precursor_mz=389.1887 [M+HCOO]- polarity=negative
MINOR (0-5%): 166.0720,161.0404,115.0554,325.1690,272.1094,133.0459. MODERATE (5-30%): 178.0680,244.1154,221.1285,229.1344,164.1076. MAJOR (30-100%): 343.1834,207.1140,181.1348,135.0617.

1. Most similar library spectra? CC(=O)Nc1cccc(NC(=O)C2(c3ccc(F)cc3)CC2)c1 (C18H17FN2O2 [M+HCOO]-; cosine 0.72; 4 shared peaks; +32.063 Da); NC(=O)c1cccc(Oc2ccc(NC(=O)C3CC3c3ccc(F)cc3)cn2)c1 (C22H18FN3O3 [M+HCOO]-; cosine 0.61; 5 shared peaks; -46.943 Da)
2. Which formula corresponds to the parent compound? C20H25FN2O2
3. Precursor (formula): C21H26FN2O4-
4. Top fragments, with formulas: 343.1834 C20H24FN2O2-, 207.1140 C11H15N2O2-, 181.1348 C10H17N2O-, 178.0680 C10H9FNO-, 135.0617 C9H8F-
5. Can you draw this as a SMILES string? O=C(NC1(C(=O)NCC2CC2)CCCC1)C1CC1c1cccc(F)c1
6. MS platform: Bruker timsTOF Pro 2
7. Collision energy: 40 eV
8. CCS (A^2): 193.4
